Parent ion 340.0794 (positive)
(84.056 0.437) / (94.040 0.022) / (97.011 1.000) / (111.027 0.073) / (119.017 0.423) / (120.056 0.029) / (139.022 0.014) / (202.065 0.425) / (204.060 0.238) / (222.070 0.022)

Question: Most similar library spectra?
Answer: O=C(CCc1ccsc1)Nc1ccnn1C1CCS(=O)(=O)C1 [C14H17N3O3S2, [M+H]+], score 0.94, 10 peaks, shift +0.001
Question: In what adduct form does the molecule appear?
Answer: [M+H]+
Question: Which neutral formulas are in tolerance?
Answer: C12H22NO4PS2 (-2.0 ppm), C13H22ClNO3S2 (-2.5 ppm), C14H17N3O3S2 (+2.9 ppm), C9H17F4N3O2S2 (+6.8 ppm), C11H13N7O4S (-8.4 ppm); 92 CHNOPSFCl formulas within 10 ppm
Question: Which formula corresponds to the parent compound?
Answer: C14H17N3O3S2
Question: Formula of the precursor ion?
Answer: C14H18N3O3S2+
Question: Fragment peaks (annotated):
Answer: 202.065 C7H12N3O2S+, 97.011 C5H5S+, 84.056 C3H6N3+
Question: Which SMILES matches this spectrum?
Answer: c1cc(NC(=O)CCc2cccs2)n(C2CCS(=O)(=O)C2)n1
Question: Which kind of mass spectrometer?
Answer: Bruker timsTOF Pro 2
Question: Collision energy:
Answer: 40 eV
Question: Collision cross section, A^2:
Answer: 170.7
